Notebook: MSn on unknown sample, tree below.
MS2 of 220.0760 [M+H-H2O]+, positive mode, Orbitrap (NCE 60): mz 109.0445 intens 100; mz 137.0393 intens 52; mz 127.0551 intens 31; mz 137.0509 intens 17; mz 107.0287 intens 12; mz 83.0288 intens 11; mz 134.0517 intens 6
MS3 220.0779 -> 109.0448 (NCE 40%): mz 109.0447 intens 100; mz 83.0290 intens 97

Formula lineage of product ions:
C12H11FNO2+ -(C5H5NO2)-> C7H6F+
Question: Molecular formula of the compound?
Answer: C12H12FNO3
Question: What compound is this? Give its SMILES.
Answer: Cc1cc(F)cc(C(=O)NC2(C(=O)O)CC2)c1
